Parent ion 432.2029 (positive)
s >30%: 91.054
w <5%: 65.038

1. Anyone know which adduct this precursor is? [M+H]+
2. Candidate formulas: C24H25N5O3 (-0.3 ppm), C18H30ClF4N3O2 (-1.5 ppm), C17H31ClN7O2P (-2.1 ppm), C18H31Cl2N7O (-2.5 ppm), C14H31FN5O7P (+2.6 ppm); 59 CHNOPSFCl formulas within 5 ppm
3. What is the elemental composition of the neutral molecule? C24H25N5O3
4. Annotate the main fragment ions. 91.054 C7H7+
5. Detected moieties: amide; methoxy; benzene ring; pyrimidine
6. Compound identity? 2-{4-BENZYL-5-METHYL-7-OXO-2-PHENYL-4H,7H-[1,2,4]TRIAZOLO[1,5-A]PYRIMIDIN-6-YL}-N-(2-METHOXYETHYL)ACETAMIDE
7. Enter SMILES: COCCNC(=O)Cc1c(C)n(Cc2ccccc2)c2nc(-c3ccccc3)nn2c1=O
8. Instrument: Orbitrap ID-X
9. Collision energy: NCE 60
